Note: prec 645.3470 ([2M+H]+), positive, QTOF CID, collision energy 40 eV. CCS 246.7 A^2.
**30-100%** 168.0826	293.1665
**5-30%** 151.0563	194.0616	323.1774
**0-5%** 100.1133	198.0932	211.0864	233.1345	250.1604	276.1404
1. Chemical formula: C17H23FN2O3
2. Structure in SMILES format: C=CCC(CC)NC(=O)NCCc1cc(F)cc2c1OCOC2
3. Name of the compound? 1-[2-(6-fluoro-2,4-dihydro-1,3-benzodioxin-8-yl)ethyl]-3-(hex-5-en-3-yl)urea
